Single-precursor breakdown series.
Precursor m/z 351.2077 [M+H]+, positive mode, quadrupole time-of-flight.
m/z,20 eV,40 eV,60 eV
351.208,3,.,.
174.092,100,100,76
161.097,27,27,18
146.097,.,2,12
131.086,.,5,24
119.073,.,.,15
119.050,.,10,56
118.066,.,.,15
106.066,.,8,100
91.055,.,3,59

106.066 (C7H8N+) becomes the base peak at high energy, while 174.092 (C11H12NO+) holds that role at low energy.
FRAGMENTS: 174.092 C11H12NO+, 161.097 C11H13O+, 146.097 C10H12N+, 131.086 C10H11+, 119.073 C8H9N+, 119.050 C8H7O+, 118.066 C8H8N+, 106.066 C7H8N+
FORMULA: C22H26N2O2
SMILES: CC1(C)Cc2cccc(CNCc3ccc(N4CCCC4=O)cc3)c2O1
